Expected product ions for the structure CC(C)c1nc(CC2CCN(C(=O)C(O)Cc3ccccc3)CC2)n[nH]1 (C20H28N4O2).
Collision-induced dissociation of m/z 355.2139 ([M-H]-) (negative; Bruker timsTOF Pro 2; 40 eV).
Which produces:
72.009=0.04 / 91.056=0.05 / 119.050=0.08 / 123.081=0.10 / 124.088=0.06 / 178.134=0.05 / 190.135=0.26 / 191.134=0.07 / 205.146=0.03 / 207.162=1.00 / 235.157=0.19 / 263.153=0.41
